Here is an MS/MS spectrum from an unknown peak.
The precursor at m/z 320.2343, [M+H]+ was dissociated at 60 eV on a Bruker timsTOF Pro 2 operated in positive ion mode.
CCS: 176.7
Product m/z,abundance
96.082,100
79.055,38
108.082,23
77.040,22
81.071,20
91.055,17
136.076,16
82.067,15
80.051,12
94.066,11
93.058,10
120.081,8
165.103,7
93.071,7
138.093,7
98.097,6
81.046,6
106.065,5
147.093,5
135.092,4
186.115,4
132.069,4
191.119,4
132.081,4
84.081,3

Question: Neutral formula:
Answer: C18H29N3O2
Question: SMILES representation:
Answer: CC1COCCN1C1CCN(Cc2noc3c2CCCC3)CC1
